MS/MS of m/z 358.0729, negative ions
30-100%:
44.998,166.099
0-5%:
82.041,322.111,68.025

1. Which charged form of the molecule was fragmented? [M+HCOO]-
2. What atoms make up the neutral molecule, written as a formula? C14H17Cl2N3O
3. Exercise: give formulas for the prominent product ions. 166.099 C8H12N3O-; 82.041 C3H4N3-
4. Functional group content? alcohol, benzene ring, aryl chloride
5. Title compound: Hexaconazole
6. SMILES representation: CCCCC(O)(Cn1cncn1)c1ccc(Cl)cc1Cl
7. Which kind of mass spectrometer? Orbitrap ID-X
8. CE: NCE 15/20/60 merged
